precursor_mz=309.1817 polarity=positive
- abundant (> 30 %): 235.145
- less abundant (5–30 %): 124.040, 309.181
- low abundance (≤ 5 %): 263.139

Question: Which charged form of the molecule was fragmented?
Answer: [M+H]+
Question: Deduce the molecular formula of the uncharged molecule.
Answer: C16H24N2O4
Question: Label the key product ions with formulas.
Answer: 263.139 C14H19N2O3+, 235.145 C13H19N2O2+, 124.040 C6H6NO2+
Question: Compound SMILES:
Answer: CCCC1(C(=O)OCC)CCCN1C(=O)c1nc(C)oc1C
Question: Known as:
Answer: ethyl 1-(2,5-dimethyl-1,3-oxazole-4-carbonyl)-2-propylpyrrolidine-2-carboxylate
Question: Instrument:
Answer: Bruker timsTOF Pro 2
Question: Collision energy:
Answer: 20 eV
Question: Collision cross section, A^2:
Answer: 172.4
